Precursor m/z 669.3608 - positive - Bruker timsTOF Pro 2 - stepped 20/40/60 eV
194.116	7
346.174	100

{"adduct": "[2M+Na]+", "formula": "C16H25N3O4", "precursor_ion": "C32H50N6NaO8+", "fragments": "346.174 C16H25N3NaO4+; 194.116 C9H17NNaO2+", "smiles": "CC(C)c1cc(NC(=O)NC(C)C2CC(C(=O)O)C2(C)C)no1"}
